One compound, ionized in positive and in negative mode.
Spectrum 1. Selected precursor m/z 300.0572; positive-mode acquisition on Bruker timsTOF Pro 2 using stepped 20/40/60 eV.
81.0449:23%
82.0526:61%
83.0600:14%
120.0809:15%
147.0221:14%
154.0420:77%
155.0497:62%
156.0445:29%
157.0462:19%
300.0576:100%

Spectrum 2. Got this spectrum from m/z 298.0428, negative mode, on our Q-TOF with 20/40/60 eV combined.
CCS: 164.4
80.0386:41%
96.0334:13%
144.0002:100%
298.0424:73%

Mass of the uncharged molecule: 299.0499 from 300.0572 as [M+H]+, 299.0501 from 298.0428 as [M-H]-.
{"formula": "C12H14ClN3O2S", "fragments": "from the [M+H]+ precursor, 154.0420 C8H9ClN+; 147.0221 C4H7N2O2S+; 120.0809 C8H10N+; 82.0526 C4H6N2+; 81.0449 C4H5N2+", "smiles": "Cc1ccc(N(C)S(=O)(=O)c2cn[nH]c2C)cc1Cl", "name": "N-(3-chloro-4-methylphenyl)-N,5-dimethyl-1H-pyrazole-4-sulfonamide"}
